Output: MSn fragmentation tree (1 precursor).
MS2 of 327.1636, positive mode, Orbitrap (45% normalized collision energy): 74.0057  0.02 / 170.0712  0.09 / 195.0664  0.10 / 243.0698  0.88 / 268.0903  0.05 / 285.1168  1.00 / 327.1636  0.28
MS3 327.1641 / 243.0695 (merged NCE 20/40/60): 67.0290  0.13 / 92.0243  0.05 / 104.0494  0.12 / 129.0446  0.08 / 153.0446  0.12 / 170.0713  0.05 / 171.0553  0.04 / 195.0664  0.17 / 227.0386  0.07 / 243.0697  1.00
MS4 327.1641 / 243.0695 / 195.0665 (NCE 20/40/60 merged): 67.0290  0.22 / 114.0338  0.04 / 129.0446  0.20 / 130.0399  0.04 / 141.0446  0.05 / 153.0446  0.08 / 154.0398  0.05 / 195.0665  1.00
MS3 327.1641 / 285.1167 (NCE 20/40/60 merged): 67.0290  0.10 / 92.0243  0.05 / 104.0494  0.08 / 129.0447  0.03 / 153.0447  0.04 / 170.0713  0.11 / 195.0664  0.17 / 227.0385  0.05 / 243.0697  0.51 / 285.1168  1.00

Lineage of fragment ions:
C18H23N4S+, minus C6H12 gives C12H11N4S+, minus CH4S gives C11H7N4+
C18H23N4S+, minus C3H6 gives C15H17N4S+
ADDUCT	[M+H]+
FORMULA	C18H22N4S
SMILES	CCCN(CCC)c1nc(SC)nc(-c2ccccc2)c1C#N
